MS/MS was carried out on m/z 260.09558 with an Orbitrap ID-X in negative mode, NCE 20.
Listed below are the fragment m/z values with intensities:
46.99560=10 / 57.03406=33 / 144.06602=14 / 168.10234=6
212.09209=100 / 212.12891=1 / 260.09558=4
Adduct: [M-H]-
Neutral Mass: 261.1035
Candidate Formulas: C14H16ClN3 (-1.6 ppm), C11H19NO4S (-2.4 ppm), C12H20FNS2 (+2.8 ppm), C9H13F2N5O2 (-3.3 ppm); 6 CHNOPSFCl formulas within 5 ppm
Formula: C11H19NO4S
Precursor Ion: C11H18NO4S-
Neutral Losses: CH4S (methanethiol) to 212.09209
Rdbe: 3
Smiles: CSCC(C)C(=O)N1CCOCC1CC(=O)O
